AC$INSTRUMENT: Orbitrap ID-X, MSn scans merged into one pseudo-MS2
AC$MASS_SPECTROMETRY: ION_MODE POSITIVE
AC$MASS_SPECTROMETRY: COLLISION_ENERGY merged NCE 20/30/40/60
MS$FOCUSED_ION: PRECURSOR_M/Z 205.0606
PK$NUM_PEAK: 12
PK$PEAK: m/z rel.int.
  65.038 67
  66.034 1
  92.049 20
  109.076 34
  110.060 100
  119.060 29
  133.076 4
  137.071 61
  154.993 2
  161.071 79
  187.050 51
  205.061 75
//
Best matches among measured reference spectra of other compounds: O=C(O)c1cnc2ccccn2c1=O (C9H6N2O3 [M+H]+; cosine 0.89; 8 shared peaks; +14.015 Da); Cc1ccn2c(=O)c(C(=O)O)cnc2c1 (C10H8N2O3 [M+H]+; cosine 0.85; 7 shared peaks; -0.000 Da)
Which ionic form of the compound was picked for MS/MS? [M+H]+
Give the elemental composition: C10H8N2O3
MS2 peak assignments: 187.050 C10H7N2O2+, 161.071 C9H9N2O+, 133.076 C8H9N2+, 119.060 C7H7N2+
Structure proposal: Cc1ccc2ncc(C(=O)O)c(=O)n2c1
What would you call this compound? 7-methyl-4-oxo-4H-pyrido[1,2-a]pyrimidine-3-carboxylic acid
